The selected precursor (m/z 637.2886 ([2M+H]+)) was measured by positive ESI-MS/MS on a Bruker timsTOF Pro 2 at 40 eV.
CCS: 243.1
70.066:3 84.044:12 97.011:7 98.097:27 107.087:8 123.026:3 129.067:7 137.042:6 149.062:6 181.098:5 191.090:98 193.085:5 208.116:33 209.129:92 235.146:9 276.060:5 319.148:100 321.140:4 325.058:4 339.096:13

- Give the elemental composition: C17H22N2O2S
- The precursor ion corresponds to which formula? C34H45N4O4S2+
- Identify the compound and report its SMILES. O=C1CCC(C(=O)N2CCCCCC2C=Cc2cccs2)N1
